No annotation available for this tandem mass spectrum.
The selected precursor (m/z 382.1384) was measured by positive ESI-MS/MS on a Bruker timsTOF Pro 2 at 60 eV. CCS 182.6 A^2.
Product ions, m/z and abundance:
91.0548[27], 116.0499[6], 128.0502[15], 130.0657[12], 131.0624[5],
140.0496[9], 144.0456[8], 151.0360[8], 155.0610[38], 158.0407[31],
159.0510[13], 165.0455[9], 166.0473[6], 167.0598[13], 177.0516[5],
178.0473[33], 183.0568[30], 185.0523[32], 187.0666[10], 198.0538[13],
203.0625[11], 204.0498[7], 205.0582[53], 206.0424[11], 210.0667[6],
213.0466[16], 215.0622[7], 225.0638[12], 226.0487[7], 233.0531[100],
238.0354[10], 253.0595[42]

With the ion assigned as [M+H]+, the free molecule has mass 382.1384 - 1.0073 = 381.1311.
Of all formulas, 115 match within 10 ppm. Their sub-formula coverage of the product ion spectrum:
C13H16FN9O4 +0.5 ppm, 98%
C14H20N7O4P -0.8 ppm, 98%
C18H18F3N3O3 +2.9 ppm, 100%
C18H21F2N3O2S -3.0 ppm, 100%
C16H15N9O3 +3.5 ppm, 100%
Candidates C18H18F3N3O3 and C16H15N9O3 explain the spectrum equally; C18H18F3N3O3 is correct (+2.9 ppm, RDBE 10).
Formulas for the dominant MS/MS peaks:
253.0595 C12H8F3N2O+, loss of C6H11NO2
238.0354 C11H5F3N2O+, loss of C7H14NO2
225.0638 C11H8F3N2+, loss of C7H11NO3
204.0498 C11H6F2N2+, loss of C7H13FNO3
187.0666 C11H8FN2+, loss of C7H11F2NO3
167.0598 C11H7N2+, loss of C7H12F3NO3
140.0496 C10H6N+, loss of C8H13F3N2O3
Annotation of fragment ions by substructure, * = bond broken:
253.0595 *C(=O)c1cnn(-c2ccccc2C)c1C(F)(F)F
238.0354 *C(=O)c1cnn(-c2ccccc2*)c1C(F)(F)F
225.0638 *c1cnn(-c2ccccc2C)c1C(F)(F)F
Conclusion: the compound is Cc1ccccc1-n1ncc(C(=O)N2CCC(C)(C(=O)O)C2)c1C(F)(F)F, formula C18H18F3N3O3.
